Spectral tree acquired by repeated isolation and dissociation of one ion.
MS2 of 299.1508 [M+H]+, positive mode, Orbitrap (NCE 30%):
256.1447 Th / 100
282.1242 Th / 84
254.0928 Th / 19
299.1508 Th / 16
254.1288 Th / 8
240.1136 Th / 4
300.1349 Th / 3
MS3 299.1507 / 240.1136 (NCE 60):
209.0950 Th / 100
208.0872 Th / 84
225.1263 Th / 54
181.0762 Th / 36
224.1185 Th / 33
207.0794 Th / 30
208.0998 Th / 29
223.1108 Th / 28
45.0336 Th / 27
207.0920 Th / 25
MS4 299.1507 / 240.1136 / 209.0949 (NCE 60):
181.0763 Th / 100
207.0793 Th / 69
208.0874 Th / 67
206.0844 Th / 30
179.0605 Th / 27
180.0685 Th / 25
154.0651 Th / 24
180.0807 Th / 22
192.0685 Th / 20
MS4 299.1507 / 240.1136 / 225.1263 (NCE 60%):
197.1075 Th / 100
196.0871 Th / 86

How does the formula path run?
C16H19N4O2+, minus C2H5NO gives C14H14N3O+, minus CH3O gives C13H11N3+
1. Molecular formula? C16H18N4O2
2. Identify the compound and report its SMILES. COCc1cncc(-c2cnc3c(c2)CCCN3C(N)=O)c1
3. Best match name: 6-)5-(methoxymethyl)pyridin-3-yl(-3,4-dihydro-2H-1,8-naphthyridine-1-carboxamide
